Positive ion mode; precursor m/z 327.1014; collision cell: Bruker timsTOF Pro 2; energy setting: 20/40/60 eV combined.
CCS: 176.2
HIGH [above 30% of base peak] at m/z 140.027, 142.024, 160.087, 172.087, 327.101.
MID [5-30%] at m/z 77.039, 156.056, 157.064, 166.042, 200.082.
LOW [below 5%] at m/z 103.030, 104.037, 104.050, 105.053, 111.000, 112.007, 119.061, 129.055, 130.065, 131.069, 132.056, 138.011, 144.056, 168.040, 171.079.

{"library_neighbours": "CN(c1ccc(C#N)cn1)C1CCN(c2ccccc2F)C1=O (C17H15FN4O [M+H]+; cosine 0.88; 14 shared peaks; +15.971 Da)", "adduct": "[M+H]+", "formula": "C17H15ClN4O", "precursor_ion": "C17H16ClN4O+", "fragments": "200.082 C11H10N3O+, 172.087 C10H10N3+, 166.042 C9H9ClN+, 160.087 C9H10N3+, 156.056 C9H6N3+, 140.027 C7H7ClN+, 119.061 C7H7N2+, 77.039 C6H5+", "diagnostic_ions": "77.039 = phenyl", "name": "6-{[1-(2-chlorophenyl)-2-oxopyrrolidin-3-yl](methyl)amino}pyridine-3-carbonitrile", "smiles": "CN(c1ccc(C#N)cn1)C1CCN(c2ccccc2Cl)C1=O"}
